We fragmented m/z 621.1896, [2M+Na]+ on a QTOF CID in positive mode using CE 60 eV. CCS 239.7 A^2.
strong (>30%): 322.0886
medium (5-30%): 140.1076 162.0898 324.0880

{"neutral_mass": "299.0991", "formula": "C14H18FNO3S", "groups": "amide, sulfone, benzene ring, piperidine, aryl fluoride", "smiles": "O=C(CCS(=O)(=O)c1ccccc1F)N1CCCCC1"}
